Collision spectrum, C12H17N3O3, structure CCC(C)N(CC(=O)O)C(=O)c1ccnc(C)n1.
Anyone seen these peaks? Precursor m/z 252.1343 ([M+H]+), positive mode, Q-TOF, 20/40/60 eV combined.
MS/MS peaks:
150.0670 100 C7H8N3O+
93.0455 66 C5H5N2+
196.0726 43 C8H10N3O3+
252.1349 13 C12H18N3O3+
95.0608 9 C5H7N2+
121.0405 8 C6H5N2O+
178.0617 5 C8H8N3O2+
139.0511 3
123.0564 2 C6H7N2O+
130.0872 2 C6H12NO2+
Collision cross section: 155.4
